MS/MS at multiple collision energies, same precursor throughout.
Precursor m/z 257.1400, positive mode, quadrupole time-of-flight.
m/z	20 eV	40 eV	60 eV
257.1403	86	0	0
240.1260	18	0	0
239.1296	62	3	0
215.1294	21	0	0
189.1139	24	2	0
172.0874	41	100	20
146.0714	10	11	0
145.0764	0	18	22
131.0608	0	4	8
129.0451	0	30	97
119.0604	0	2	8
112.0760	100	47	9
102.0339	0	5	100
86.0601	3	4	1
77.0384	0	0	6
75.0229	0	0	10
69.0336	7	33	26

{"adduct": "[M+H]+", "fragments": "239.1296 C14H15N4+, 215.1294 C12H15N4+, 189.1139 C10H13N4+, 172.0874 C10H10N3+, 146.0714 C8H8N3+, 129.0451 C8H5N2+, 112.0760 C6H10NO+, 69.0336 C4H5O+", "formula": "C14H16N4O", "smiles": "CC1CC(=O)NCCN1c1cnc2ccccc2n1"}
